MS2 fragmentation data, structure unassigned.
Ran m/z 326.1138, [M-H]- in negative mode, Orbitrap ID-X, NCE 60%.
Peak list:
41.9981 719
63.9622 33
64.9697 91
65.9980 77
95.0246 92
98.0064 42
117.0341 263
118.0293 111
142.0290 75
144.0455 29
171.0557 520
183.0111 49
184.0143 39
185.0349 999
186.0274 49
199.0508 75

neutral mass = 327.1219
precursor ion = C17H16N3O4-
fragments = 199.0508 C11H7N2O2-; 185.0349 C10H5N2O2-; 171.0557 C10H7N2O-; 41.9981 CNO-
diagnostic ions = 41.9981 = cyanate
formula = C17H17N3O4
rdbe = 11
groups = amide; benzene ring; furan; pyrimidine
smiles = O=C(Cn1cnc2c(oc3ccccc32)c1=O)NC1CCOCC1
